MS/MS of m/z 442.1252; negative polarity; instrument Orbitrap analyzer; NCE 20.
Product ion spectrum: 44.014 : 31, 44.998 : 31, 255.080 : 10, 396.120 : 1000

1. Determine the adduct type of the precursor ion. [M+HCOO]-
2. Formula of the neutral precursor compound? C18H21F2N3O3S
3. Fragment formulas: 396.120 C18H20F2N3O3S-; 44.014 CH2NO-
4. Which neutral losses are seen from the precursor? CH2O2 (formic acid from the adduct) to 396.120
5. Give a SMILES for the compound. C(NS(=O)(=O)c1cc2n(c1)CCN(CC(C)C)C2=O)c1ccc(F)cc1F
